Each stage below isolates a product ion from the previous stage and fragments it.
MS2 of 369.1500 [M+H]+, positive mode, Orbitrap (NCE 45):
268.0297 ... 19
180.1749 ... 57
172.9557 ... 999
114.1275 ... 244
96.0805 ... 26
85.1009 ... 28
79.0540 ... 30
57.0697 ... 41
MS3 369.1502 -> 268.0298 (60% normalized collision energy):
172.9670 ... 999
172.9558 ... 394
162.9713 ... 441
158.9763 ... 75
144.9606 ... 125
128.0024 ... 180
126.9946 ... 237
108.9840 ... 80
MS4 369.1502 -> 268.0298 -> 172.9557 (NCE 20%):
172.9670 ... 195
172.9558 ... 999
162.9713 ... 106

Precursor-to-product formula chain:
C19H27Cl2N2O+ -(C6H15N)-> C13H12Cl2NO+ -(C6H9N)-> C7H3Cl2O+
- Molecular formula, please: C19H26Cl2N2O
- Structure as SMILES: CC(C)(C)CCN1CC2C(CNC(=O)c3cc(Cl)cc(Cl)c3)C2C1
